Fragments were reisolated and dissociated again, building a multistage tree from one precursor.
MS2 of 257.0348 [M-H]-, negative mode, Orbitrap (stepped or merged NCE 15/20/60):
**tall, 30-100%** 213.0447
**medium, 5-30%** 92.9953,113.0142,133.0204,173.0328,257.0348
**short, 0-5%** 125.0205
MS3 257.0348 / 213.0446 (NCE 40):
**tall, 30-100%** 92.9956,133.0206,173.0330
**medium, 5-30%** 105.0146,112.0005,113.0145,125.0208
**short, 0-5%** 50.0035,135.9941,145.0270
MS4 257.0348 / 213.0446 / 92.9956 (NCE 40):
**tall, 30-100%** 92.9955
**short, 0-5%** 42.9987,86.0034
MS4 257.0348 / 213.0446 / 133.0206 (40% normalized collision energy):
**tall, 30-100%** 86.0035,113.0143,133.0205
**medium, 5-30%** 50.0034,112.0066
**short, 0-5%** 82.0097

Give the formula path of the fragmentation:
C8H6F5N2O2-, minus CO2 gives C7H6F5N2-, minus F4H4 gives C7H2FN2-
What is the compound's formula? C8H7F5N2O2. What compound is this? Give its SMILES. c1(C(=O)O)c(C(F)(F)F)nn(CC)c1C(F)F.
